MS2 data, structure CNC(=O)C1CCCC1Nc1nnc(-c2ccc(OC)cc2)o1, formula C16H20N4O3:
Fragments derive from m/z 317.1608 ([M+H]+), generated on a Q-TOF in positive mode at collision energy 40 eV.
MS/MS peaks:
INTENSE, >30%: [133.0526 [C6H5N4+], 135.0447, 149.0715 [C8H9N2O+], 177.0663 [C9H9N2O2+], 243.1134 [C14H15N2O2+]]
MODERATE, 5-30%: [67.0544 [C5H7+], 95.0496 [C6H7O+], 107.0495 [C7H7O+], 147.0559 [C8H7N2O+], 175.0505 [C9H7N2O2+], 218.0565, 286.1188 [C15H16N3O3+]]
